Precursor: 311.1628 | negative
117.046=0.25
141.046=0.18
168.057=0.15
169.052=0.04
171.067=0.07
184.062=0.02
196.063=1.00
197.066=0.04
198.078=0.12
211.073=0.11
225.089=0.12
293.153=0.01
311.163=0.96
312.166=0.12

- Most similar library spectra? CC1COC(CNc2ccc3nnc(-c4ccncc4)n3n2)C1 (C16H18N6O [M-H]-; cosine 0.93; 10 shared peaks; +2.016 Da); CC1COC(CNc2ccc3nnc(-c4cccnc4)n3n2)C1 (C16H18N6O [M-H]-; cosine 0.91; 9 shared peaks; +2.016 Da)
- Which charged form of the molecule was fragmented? [M-H]-
- So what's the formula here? C16H20N6O
- How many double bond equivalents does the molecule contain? 10
- 2D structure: CC(C)CC(O)CNc1ccc2nnc(-c3ccncc3)n2n1
- Instrument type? Bruker timsTOF Pro 2
- Collision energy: stepped 20/40/60 eV
- Collision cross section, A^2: 177.5
